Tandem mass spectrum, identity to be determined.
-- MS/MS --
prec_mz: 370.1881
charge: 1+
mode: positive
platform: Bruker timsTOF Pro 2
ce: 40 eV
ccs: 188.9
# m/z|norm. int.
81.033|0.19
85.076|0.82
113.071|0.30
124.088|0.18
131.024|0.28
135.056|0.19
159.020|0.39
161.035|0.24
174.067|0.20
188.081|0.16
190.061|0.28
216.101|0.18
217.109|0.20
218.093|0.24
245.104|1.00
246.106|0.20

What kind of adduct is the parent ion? [M+H]+. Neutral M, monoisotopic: 369.1801. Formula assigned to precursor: C19H24N5O3+. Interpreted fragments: 245.104 C12H13N4O2+, 159.020 C8H3N2O2+, 85.076 C4H9N2+. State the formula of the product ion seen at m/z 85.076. C4H9N2+. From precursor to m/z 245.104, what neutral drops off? C7H11NO. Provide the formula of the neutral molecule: C19H23N5O3. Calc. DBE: 11. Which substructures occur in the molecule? aniline nitrogen, nitrile, urea, piperazine, furan. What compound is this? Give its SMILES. CC1CCCC1NC(=O)N1CCN(c2oc(-c3ccco3)nc2C#N)CC1.
